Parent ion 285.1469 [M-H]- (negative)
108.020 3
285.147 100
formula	C14H18N6O
groups	amide; tertiary amine; pyridine; piperazine; pyrazole
smiles	CN1CCN(c2cc(C(=O)Nc3cn[nH]c3)ccn2)CC1
instrument	Orbitrap ID-X
collision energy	NCE 20
